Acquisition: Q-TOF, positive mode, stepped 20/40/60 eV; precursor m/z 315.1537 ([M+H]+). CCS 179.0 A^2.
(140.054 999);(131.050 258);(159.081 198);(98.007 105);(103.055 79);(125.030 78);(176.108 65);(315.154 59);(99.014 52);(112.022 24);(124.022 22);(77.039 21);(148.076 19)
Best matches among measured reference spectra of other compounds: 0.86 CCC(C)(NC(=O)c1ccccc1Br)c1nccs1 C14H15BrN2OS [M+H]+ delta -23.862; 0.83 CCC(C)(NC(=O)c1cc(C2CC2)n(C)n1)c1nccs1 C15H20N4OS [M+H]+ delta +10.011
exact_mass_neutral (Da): 314.1453
Formula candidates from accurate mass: C8H23FN8S2 (-2.2 ppm), C18H22N2OS (+3.6 ppm), C14H28ClFO2S (-5.8 ppm), C12H25Cl2FN4 (+7.6 ppm); 39 CHNOPSFCl formulas within 10 ppm
Predicted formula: C18H22N2OS
Give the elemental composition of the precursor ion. C18H23N2OS+
Substructures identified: amide; benzene ring; thiazole
Tentative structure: CCC(C)(NC(=O)c1ccc(C2CCC2)cc1)c1nccs1
